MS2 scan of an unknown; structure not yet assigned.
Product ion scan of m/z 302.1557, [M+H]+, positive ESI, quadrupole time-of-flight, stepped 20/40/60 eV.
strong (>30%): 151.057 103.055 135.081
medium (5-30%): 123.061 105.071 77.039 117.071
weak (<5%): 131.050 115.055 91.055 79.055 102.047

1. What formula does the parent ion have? C18H21FNO2+
2. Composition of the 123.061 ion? C8H8F+
3. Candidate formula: C18H20FNO2
4. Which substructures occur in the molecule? alcohol, secondary amine, benzene ring, aryl fluoride
5. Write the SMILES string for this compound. CC(NC1CCOc2c(F)cccc21)c1cccc(CO)c1
6. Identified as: [3-(1-{[(4R)-8-fluoro-3,4-dihydro-2H-1-benzopyran-4-yl]amino}ethyl)phenyl]methanol
